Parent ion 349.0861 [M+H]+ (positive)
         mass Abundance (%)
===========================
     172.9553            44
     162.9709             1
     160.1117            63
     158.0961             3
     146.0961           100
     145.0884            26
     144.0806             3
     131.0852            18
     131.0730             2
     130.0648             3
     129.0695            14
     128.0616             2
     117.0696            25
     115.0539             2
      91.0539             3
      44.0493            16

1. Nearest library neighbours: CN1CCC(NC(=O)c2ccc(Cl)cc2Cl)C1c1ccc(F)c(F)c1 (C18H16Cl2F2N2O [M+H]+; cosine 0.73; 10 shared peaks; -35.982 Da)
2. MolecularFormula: C18H18Cl2N2O
3. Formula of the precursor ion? C18H19Cl2N2O+
4. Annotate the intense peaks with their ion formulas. 172.9553 C7H3Cl2O+; 160.1117 C11H14N+; 146.0961 C10H12N+; 145.0884 C10H11N+; 131.0852 C10H11+; 129.0695 C10H9+; 117.0696 C9H9+; 44.0493 C2H6N+
5. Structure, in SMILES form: CN1CCc2ccccc2C1CNC(=O)c1ccc(Cl)c(Cl)c1
6. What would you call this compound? BPR1M97
7. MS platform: Orbitrap ID-X
8. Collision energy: NCE 60
